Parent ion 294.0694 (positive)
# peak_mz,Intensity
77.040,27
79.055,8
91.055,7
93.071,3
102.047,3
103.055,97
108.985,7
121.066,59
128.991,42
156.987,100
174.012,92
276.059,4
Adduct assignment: [M+H]+
Which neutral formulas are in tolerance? C15H13ClFNO2 (+0.8 ppm), C7H17ClFN3O4S (+3.0 ppm), C16H8FN3O2 (+7.1 ppm); 46 CHNOPSFCl formulas within 10 ppm
Identify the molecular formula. C15H13ClFNO2
MS2 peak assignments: 276.059 C15H12ClFNO+, 174.012 C7H6ClFNO+, 156.987 C7H3ClFO+, 128.991 C6H3ClF+, 108.985 C6H2Cl+
Structure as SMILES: O=C(NC(CO)c1ccccc1)c1ccc(F)c(Cl)c1
Which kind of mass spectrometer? Bruker timsTOF Pro 2
CE: stepped 20/40/60 eV
CCS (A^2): 166.2
